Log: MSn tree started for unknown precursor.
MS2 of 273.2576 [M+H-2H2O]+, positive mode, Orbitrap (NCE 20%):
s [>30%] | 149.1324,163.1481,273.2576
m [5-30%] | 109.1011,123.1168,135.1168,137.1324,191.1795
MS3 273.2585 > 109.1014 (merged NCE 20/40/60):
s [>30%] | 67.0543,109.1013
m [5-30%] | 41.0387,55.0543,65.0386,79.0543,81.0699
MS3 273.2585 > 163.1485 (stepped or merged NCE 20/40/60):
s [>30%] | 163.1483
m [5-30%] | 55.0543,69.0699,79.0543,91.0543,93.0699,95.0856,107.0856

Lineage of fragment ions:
C20H33+ -(C12H20)-> C8H13+
C20H33+ -(C8H14)-> C12H19+
Formula: C20H36O2
Name: Sclareol
Smiles: C=CC(C)(O)CCC1C(C)(O)CCC2C(C)(C)CCCC21C
Reported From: Salvia sclarea, Cistus creticus, Jungermannia infusca and 23 more
